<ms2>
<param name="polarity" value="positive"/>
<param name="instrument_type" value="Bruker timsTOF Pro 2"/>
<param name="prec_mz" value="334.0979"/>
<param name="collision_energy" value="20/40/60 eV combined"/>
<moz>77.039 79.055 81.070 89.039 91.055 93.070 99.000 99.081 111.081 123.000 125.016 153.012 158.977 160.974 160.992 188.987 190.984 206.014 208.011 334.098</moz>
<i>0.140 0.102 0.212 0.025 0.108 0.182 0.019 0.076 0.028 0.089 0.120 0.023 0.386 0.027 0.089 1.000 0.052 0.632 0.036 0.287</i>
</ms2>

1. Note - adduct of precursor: [M+H]+
2. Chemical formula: C15H21Cl2NO3
3. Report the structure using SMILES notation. COc1c(Cl)cc(Cl)cc1CNC1(CCO)CCOCC1
